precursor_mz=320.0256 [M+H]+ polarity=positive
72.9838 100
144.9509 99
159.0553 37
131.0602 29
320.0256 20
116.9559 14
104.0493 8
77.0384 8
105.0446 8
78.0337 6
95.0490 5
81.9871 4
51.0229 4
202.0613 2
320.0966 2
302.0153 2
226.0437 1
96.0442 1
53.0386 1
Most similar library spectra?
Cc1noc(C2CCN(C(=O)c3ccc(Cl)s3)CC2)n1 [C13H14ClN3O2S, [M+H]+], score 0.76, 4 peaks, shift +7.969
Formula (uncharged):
C14H10ClN3O2S
Putative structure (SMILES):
O=C(NCc1nccnc1-c1ccoc1)c1ccc(Cl)s1
MS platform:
Orbitrap ID-X, MSn scans merged into one pseudo-MS2
Collision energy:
stepped or merged NCE 20/30/40/60
